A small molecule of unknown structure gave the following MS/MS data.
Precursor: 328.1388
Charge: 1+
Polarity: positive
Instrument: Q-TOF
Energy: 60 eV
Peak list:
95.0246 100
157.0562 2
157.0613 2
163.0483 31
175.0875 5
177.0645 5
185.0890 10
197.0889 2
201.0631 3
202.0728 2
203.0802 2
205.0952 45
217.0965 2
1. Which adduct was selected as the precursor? [M+H]+
2. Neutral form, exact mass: 327.1307
3. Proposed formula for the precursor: C14H17F3N5O+
4. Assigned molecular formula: C14H16F3N5O
5. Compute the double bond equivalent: 8
6. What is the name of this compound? 3-[1-methyl-4-(trifluoromethyl)-1H-imidazol-2-yl]-1-(1H-pyrazole-3-carbonyl)piperidine
7. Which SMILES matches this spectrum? c1(C(=O)N2CCCC(c3nc(C(F)(F)F)cn3C)C2)cc[nH]n1
